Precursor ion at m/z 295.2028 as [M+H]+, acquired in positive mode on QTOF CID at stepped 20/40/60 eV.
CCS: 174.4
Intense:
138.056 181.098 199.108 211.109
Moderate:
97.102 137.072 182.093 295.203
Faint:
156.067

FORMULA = C16H26N2O3
SMILES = CC(C)c1cc(C(=O)N2CCOC(C(C)(C)C)CC2)no1
